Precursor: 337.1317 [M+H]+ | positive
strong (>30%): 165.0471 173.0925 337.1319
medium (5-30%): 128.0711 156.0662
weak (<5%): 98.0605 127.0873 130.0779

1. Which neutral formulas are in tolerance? C9H23Cl2FN6O2 (+0.2 ppm), C17H21ClN2O3 (+1.1 ppm), C13H25ClF3O2P (+3.4 ppm); 65 CHNOPSFCl formulas within 10 ppm
2. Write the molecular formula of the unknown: C17H21ClN2O3
3. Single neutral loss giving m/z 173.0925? C10H9Cl
4. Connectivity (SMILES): O=C(NC1(c2ccccc2Cl)CCC1)C1CCC(C(=O)O)NC1
5. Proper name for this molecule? 5-{[1-(2-chlorophenyl)cyclobutyl]carbamoyl}piperidine-2-carboxylic acid
6. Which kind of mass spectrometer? Bruker timsTOF Pro 2
7. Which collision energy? 20 eV
8. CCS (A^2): 176.6
